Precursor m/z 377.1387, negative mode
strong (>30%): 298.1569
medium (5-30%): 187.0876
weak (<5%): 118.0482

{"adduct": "[M+Cl]-", "formula": "C18H22N4O3", "fragments": "298.1569 C17H20N3O2-, 187.0876 C11H11N2O-", "smiles": "Cc1nc(-c2ccc(NC(=O)C3CCCN(C(N)=O)C3)cc2)oc1C", "instrument": "Bruker timsTOF Pro 2", "collision_energy": "40 eV", "ccs": "200.3"}
